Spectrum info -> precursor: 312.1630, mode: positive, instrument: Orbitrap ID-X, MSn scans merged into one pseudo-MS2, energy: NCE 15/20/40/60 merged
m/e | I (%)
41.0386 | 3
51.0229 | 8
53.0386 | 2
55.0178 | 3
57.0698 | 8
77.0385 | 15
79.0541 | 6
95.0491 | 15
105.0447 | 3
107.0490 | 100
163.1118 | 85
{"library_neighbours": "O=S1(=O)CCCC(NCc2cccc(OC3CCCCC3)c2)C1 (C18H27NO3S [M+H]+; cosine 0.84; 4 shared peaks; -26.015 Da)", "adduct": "[M+H]+", "formula": "C16H25NO3S", "smiles": "CCCCOc1ccc(CNC2(C)CCS(=O)(=O)C2)cc1", "name": "3-{[(4-butoxyphenyl)methyl]amino}-3-methyl-1lambda6-thiolane-1,1-dione"}
